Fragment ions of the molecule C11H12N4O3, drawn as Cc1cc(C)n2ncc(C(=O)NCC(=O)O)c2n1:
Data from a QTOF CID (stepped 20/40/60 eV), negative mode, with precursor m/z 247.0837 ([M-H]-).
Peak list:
"mz","rel_int"
"65.0157","0.13"
"100.0039","0.27"
"103.0438","0.02"
"130.0419","0.03"
"145.0642","0.05"
"146.0728","1.00"
"163.0624","0.02"
"203.0933","0.89"
"247.0850","0.28"
CCS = 151.3
